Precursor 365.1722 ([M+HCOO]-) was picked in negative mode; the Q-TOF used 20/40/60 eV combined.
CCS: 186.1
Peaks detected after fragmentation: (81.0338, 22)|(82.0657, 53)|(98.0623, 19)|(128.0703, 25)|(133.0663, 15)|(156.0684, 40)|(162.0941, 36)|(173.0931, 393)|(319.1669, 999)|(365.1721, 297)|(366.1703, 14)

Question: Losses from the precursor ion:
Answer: CH2O2 (formic acid from the adduct) to 319.1669
Question: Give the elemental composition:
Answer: C17H24N2O4
Question: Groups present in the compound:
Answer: alcohol, urea, benzene ring
Question: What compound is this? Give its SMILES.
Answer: O=C(NCCc1ccc2c(c1)CCO2)NCC1(CO)CCOC1
